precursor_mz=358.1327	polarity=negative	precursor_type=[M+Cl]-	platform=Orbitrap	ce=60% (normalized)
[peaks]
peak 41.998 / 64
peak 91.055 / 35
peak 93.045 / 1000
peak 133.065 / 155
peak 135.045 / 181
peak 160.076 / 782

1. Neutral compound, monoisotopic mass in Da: 323.1634
2. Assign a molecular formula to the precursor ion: C19H21ClN3O2-
3. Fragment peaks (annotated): 160.076 C10H10NO-; 133.065 C9H9O-; 93.045 C5H5N2-; 91.055 C7H7-; 41.998 CNO-
4. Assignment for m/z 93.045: C5H5N2-
5. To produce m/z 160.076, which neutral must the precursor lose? C9H11ClN2O
6. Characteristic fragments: 41.998 = cyanate
7. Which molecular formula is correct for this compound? C19H21N3O2
8. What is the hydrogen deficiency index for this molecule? 11
9. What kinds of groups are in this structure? amide; benzene ring; pyridine; piperidine
10. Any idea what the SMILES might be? Cc1ccc(C(=O)N2CCCC(C(=O)Nc3ccncc3)C2)cc1
11. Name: 1-(4-methylbenzoyl)-N-(pyridin-4-yl)piperidine-3-carboxamide
